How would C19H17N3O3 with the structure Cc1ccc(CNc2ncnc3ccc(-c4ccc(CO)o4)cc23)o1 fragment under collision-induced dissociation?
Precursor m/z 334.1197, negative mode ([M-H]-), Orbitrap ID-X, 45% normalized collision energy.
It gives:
+++ [>30%]: 168.0564 206.0717 [C13H8N3-] 210.0666 [C12H8N3O-] 220.0507 [C13H6N3O-] 238.0614 [C13H8N3O2-] 240.0770 [C13H10N3O2-]
++ [5-30%]: 57.0341 192.0559 [C12H6N3-] 195.0550 [C12H7N2O-] 222.0663 [C13H8N3O-] 239.0817 [C14H11N2O2-] 262.0981 [C16H12N3O-] 264.0775 266.0927 292.1082 [C17H14N3O2-] 334.1183 [C19H16N3O3-]
